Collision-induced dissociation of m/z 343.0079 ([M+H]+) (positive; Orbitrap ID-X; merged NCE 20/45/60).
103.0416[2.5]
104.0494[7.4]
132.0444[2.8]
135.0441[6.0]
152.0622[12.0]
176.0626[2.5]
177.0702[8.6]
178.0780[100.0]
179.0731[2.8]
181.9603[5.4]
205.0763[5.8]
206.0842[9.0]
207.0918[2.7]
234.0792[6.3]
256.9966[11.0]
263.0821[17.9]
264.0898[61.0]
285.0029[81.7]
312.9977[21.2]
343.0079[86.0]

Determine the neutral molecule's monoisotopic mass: 342.0004. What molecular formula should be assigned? C16H11BrN2O2. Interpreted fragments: 312.9977 C15H10BrN2O+; 285.0029 C14H10BrN2+; 264.0898 C16H12N2O2+; 263.0821 C16H11N2O2+; 206.0842 C14H10N2+. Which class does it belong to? Pyrazoles. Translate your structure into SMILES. Brc1cccc(-c2cc(-c3ccc4c(c3)OCO4)[nH]n2)c1.
